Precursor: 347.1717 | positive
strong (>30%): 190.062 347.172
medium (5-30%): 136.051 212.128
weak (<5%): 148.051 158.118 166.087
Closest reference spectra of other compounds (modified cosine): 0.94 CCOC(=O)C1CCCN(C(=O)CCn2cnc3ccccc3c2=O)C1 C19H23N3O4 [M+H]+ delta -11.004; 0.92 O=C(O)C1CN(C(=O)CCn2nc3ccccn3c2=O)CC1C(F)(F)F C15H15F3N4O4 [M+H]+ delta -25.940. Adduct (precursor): [M+H]+. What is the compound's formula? C17H22N4O4. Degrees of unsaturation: 9. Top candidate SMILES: O=C(CCn1nc2ccccn2c1=O)N1CCCC(C(=O)OCC)C1. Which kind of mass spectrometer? Bruker timsTOF Pro 2. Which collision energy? 20 eV. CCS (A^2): 180.7.
